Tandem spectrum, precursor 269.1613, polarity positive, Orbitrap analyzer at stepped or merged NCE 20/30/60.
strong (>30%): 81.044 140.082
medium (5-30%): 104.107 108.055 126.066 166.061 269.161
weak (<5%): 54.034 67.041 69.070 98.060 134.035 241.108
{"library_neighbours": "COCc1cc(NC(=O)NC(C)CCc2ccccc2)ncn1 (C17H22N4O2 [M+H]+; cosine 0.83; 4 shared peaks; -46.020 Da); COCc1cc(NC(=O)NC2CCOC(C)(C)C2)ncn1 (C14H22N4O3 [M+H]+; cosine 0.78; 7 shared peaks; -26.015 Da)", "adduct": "[M+H]+", "candidate_formulas": "C12H20N4O3 (+1.8 ppm), C10H22F2N4S (+2.6 ppm), C10H25N2O4P (-4.4 ppm); 5 CHNOPSFCl formulas within 5 ppm", "formula": "C12H20N4O3", "fragments": "166.061 C7H8N3O2+, 140.082 C6H10N3O+, 134.035 C6H4N3O+, 126.066 C5H8N3O+, 108.055 C5H6N3+, 104.107 C5H14NO+, 81.044 C4H5N2+, 67.041 C4H5N+", "smiles": "COCc1ccnc(NC(=O)NC(CO)C(C)C)n1"}
